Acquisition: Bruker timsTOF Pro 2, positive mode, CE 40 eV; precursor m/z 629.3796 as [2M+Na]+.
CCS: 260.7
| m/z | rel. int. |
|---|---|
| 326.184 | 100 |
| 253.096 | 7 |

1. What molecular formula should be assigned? C17H25N3O2
2. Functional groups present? lactam; urea; benzene ring
3. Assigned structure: CC(C)N(C)C(=O)NCC1CC(=O)N(C)C1c1ccccc1
4. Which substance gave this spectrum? 3-methyl-1-[(1-methyl-5-oxo-2-phenylpyrrolidin-3-yl)methyl]-3-(propan-2-yl)urea
